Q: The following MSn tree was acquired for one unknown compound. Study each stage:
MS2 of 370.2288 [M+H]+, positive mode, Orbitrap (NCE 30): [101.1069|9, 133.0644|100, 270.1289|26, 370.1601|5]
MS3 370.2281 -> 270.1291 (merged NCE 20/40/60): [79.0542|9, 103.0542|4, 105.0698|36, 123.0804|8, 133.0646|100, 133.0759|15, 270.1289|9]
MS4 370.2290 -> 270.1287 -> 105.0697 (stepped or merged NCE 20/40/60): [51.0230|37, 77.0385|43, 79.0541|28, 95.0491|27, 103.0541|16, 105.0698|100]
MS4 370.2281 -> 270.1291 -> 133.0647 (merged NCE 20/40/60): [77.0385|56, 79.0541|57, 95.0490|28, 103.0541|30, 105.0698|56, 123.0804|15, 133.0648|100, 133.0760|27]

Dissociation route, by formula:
C22H29FN3O+ -(C5H12N2)-> C17H17FNO+ -(C9H8FNO)-> C8H9+
C22H29FN3O+ -(C5H12N2)-> C17H17FNO+ -(C8H8FN)-> C9H9O+
FORMULA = C22H28FN3O
SMILES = Fc1ccc(C(CNC(=O)c2ccc(C)c(C)c2)N2CCN(C)CC2)cc1
